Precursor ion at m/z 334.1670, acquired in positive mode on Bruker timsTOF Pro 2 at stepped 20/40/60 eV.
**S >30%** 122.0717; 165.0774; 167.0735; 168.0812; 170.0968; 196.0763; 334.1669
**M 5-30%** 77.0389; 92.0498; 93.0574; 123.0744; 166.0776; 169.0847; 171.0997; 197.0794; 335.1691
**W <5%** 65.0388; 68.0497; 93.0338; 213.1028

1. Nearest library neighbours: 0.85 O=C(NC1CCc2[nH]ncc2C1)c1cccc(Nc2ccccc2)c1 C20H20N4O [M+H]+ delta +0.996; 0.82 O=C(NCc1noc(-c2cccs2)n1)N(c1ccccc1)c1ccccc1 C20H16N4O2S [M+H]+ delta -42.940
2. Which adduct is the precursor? [M+H]+
3. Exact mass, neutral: 333.1590
4. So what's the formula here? C19H19N5O
5. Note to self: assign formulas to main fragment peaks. 196.0763 C13H10NO+; 170.0968 C12H12N+; 168.0812 C12H10N+; 167.0735 C12H9N+; 165.0774 C7H9N4O+; 122.0717 C6H8N3+; 93.0574 C6H7N+; 92.0498 C6H6N+
6. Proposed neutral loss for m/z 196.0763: C6H10N4
7. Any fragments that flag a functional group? 77.0389 = phenyl
8. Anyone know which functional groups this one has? urea; benzene ring
9. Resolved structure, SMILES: O=C(NC1CCCn2ncnc21)N(c1ccccc1)c1ccccc1
